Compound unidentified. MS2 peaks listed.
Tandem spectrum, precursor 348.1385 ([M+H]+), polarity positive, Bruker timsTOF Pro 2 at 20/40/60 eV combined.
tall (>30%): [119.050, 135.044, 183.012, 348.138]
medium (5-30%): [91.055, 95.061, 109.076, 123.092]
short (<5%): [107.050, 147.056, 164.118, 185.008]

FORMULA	C17H21N3O3S
SMILES	Cn1nccc1C1CCN(S(=O)(=O)c2ccc3c(c2)CCO3)CC1
